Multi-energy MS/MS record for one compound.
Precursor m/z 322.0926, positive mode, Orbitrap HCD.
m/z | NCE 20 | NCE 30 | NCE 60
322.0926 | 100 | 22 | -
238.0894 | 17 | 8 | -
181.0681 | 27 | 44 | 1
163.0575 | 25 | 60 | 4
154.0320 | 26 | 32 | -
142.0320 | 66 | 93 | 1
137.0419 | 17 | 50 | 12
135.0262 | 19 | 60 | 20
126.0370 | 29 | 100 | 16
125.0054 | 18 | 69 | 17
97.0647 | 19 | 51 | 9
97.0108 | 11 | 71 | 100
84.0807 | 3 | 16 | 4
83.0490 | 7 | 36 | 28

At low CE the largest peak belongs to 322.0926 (C16H20NO2S2+); by high CE, 97.0108 (C5H5S+) is largest.
1. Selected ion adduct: [M+H]+
2. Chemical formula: C16H19NO2S2
3. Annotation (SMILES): O=C(Cc1cccs1)NCC1(c2cccs2)CCOCC1
